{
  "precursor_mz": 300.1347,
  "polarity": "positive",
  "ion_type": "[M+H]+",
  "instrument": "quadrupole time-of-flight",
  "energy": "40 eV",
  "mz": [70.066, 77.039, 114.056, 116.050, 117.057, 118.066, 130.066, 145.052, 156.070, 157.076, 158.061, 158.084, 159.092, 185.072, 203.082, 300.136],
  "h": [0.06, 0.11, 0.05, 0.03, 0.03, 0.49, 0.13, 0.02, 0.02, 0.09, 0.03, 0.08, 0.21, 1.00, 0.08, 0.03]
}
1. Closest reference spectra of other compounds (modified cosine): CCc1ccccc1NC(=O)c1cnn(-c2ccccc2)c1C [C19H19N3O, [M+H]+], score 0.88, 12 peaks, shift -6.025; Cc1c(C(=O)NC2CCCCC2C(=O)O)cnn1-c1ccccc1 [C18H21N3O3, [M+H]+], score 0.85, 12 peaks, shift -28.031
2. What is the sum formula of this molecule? C16H17N3O3
3. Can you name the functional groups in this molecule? carboxylic acid; amide; benzene ring; pyrazole
4. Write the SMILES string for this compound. Cc1c(C(=O)N(CC(=O)O)C2CC2)cnn1-c1ccccc1
